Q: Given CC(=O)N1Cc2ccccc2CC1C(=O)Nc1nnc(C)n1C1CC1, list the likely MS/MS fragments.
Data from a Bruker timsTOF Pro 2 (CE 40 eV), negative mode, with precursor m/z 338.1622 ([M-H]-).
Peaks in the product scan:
+++ (> 30 %) at m/z 97.0521 [C3H5N4-], 137.0834 [C6H9N4-], 200.0835, 256.1206 [C13H14N5O-], 296.1524 [C16H18N5O-].
++ (5–30 %) at m/z 130.0657 [C9H8N-], 158.0615 [C10H8NO-], 192.0894 [C8H10N5O-].
+ (≤ 5 %) at m/z 96.0438 [C5H6NO-], 123.0313 [C4H3N4O-], 132.0817 [C9H10N-], 213.1132 [C12H13N4-], 242.0935.
